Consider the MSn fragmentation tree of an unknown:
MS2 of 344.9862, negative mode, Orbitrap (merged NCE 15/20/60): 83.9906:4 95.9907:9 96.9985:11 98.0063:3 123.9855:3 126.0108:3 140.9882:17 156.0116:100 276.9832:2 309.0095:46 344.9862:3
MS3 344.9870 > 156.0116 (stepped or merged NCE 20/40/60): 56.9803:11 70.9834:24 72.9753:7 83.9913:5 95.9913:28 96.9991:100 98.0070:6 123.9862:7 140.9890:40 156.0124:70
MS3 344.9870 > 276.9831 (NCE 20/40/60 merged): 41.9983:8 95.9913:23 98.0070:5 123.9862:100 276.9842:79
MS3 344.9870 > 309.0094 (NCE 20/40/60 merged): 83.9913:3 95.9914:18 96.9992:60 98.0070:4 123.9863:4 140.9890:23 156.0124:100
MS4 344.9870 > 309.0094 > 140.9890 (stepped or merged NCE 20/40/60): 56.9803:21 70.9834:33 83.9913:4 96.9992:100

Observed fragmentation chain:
C13H11Cl2N2O3S- -(C7H5Cl2NO)-> C6H6NO2S-
C13H11Cl2N2O3S- -(CH5ClO)-> C12H6ClN2O2S-
C13H11Cl2N2O3S- -(ClH)-> C13H10ClN2O3S-
Ion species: [M+Cl]-. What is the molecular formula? C13H11ClN2O3S. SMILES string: COC(=O)c1sccc1NC(=O)Nc1ccc(Cl)cc1. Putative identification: methyl 3-{[(4-chloroanilino)carbonyl]amino}-2-thiophenecarboxylate.
